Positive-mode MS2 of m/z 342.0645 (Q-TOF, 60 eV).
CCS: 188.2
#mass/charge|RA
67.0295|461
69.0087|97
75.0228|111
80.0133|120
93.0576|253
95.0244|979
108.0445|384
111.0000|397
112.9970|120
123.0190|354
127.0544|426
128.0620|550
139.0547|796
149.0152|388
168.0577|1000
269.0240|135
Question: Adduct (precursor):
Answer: [M+H]+
Question: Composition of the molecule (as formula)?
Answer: C17H12ClN3O3
Question: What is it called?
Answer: N-[4-(3-chlorophenoxy)phenyl]-6-oxo-1,6-dihydropyridazine-3-carboxamide
Question: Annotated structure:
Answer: O=C(Nc1ccc(Oc2cccc(Cl)c2)cc1)c1ccc(=O)[nH]n1
